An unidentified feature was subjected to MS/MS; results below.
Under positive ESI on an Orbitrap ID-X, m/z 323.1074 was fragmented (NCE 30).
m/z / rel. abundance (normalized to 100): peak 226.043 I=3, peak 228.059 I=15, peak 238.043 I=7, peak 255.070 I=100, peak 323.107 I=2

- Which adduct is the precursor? [M+H]+
- Anyone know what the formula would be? C16H14N6S
- Translate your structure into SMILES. c1cnc2ncnc(NCC(c3ccsc3)n3cccn3)c2c1
